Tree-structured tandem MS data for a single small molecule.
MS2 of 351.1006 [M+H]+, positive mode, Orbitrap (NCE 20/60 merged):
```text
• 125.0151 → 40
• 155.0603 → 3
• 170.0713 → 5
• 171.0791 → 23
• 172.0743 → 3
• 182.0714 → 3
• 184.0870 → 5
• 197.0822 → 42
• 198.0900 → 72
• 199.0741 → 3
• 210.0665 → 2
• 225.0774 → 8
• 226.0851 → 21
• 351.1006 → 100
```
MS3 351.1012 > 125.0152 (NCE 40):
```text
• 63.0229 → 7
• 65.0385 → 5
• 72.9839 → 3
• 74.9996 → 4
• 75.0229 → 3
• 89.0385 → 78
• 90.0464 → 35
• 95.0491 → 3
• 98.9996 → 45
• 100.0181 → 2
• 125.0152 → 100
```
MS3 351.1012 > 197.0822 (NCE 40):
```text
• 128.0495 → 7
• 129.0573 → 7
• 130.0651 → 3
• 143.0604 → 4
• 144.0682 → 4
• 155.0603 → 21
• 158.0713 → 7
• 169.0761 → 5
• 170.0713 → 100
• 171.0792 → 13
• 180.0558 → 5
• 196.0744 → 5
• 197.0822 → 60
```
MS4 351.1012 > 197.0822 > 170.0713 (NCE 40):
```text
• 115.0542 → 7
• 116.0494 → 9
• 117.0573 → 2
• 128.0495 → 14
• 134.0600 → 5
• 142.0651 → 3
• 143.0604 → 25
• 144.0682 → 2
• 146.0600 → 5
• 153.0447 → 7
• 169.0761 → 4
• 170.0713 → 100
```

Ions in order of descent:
C19H16ClN4O+ -(C12H10N4O)-> C7H6Cl+
C19H16ClN4O+ -(C8H7ClO)-> C11H9N4+ -(CHN)-> C10H8N3+
{"formula": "C19H15ClN4O", "smiles": "c1cc(-c2ccc3c(N)n[nH]c3c2)cn(Cc2cccc(Cl)c2)c1=O"}
